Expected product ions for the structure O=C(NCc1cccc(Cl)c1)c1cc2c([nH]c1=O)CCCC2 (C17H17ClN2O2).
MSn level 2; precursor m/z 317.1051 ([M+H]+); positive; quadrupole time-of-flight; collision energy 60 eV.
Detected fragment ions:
- 77.0391;22
- 91.0546;18
- 93.0704;32
- 103.0546;24
- 106.0291;19
- 120.0447;9
- 120.0814;35
- 125.0157;41
- 130.0655;13
- 148.0759;22
- 176.0712;100
Collision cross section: 178.5
